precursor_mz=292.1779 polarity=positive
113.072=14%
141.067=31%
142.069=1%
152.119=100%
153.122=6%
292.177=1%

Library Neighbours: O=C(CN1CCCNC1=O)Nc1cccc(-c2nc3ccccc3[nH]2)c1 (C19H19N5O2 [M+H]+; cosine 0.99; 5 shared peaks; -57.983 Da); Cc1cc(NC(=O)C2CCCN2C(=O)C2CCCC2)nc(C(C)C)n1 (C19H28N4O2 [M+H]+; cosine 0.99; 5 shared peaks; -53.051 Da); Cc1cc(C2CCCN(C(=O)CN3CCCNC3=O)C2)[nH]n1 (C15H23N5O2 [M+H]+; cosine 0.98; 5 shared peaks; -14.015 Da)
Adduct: [M+H]+
Neutral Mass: 291.1695
Formula: C14H21N5O2
Groups: amide, urea, piperidine, pyrazole
Smiles: O=C(CN1CCCNC1=O)N1CCCC(c2ccn[nH]2)C1
Instrument: Bruker timsTOF Pro 2
Collision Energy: 20 eV
